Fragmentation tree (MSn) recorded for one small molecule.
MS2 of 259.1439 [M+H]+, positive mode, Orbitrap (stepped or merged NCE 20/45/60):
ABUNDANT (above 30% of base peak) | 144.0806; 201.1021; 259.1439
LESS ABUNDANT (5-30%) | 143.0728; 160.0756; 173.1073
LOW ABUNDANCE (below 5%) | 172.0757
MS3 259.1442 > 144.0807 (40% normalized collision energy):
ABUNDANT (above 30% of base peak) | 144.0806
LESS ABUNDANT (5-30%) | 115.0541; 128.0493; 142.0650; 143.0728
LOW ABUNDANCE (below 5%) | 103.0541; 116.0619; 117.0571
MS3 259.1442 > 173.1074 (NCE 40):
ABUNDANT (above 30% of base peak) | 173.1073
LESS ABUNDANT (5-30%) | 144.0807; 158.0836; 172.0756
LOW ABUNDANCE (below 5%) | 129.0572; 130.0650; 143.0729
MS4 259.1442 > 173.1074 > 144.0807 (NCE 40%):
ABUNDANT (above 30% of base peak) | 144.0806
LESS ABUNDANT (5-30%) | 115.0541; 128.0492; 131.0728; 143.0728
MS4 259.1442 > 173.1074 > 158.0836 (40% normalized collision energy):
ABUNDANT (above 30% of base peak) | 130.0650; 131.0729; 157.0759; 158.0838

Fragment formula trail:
C15H19N2O2+ -(C5H9NO2)-> C10H10N+
C15H19N2O2+ -(C4H6O2)-> C11H13N2+ -(CH3N)-> C10H10N+
C15H19N2O2+ -(C4H6O2)-> C11H13N2+ -(CH3)-> C10H10N2+
Q: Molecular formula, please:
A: C15H18N2O2
Q: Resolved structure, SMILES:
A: c1ccc2nc(C)cc(C(=O)N(C)C(C)CO)c2c1
